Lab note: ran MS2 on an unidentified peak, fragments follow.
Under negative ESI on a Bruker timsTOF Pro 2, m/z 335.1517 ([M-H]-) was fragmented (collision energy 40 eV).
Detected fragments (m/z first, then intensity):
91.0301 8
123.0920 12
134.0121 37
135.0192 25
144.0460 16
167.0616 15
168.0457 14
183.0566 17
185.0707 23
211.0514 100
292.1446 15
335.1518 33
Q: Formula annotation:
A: C19H20N4O2
Q: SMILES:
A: N#CCC1CCN(C(=O)Nc2ccnc(Oc3ccccc3)c2)CC1
